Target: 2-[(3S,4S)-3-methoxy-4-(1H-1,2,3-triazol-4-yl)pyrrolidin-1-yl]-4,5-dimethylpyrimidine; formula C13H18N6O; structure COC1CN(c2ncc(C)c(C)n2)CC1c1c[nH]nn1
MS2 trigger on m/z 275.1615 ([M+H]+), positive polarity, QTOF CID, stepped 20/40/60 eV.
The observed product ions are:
80.049 19 C5H6N+
82.065 6 C5H8N+
92.050 10 C6H6N+
93.045 8 C5H5N2+
107.061 16 C6H7N2+
136.088 37 C7H10N3+
148.087 30 C8H10N3+
174.103 41 C10H12N3+
180.114 7 C9H14N3O+
186.103 18 C11H12N3+
188.118 9 C11H14N3+
189.115 6
198.103 8
215.130 14
243.136 12 C12H15N6+
275.162 100 C13H19N6O+
CCS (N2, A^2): 165.0
